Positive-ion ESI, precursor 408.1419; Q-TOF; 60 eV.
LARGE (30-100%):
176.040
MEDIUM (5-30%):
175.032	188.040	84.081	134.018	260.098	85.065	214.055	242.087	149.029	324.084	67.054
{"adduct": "[M+H]+", "neutral_mass": "407.1337", "precursor_ion": "C19H26N3O3S2+", "fragments": "260.098 C14H16N2OS+; 176.040 C9H8N2S+; 175.032 C9H7N2S+; 85.065 C5H9O+; 84.081 C5H10N+", "diagnostic_ions": "84.081 = tetrahydropyridinium (piperidine type)", "formula": "C19H25N3O3S2", "rdbe": "9", "groups": "aniline nitrogen, sulfonamide, benzene ring, piperidine, thiazole", "smiles": "O=S(=O)(c1ccc(-c2csc(NCC3CCCO3)n2)cc1)N1CCCCC1", "name": "N-[(oxolan-2-yl)methyl]-4-[4-(piperidine-1-sulfonyl)phenyl]-1,3-thiazol-2-amine"}
